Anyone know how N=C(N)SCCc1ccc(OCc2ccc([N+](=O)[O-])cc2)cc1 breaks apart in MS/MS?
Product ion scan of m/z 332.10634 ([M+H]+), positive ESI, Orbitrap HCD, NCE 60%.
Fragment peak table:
STRONG | 78.04615, 106.04106
MEDIUM | 107.04894, 136.03914
WEAK | 104.06183, 120.05678, 167.08554
